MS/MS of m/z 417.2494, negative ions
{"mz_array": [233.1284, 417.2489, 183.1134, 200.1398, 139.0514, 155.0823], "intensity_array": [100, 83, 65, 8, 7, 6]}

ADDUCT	[M-H]-
CANDIDATE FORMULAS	C22H37ClF2N2O (+1.0 ppm), C17H35ClN8O2 (-1.1 ppm), C22H34N4O4 (-3.2 ppm); 27 CHNOPSFCl formulas within 5 ppm
FORMULA	C22H34N4O4
CLASS	Amino acids, peptides, and analogues
SMILES	CC=CC=CC=CC(=O)N(C)C(C(=O)NC(C)C(=O)N1CCCC1C(N)=O)C(C)C
INSTRUMENT	Orbitrap ID-X
COLLISION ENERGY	NCE 20
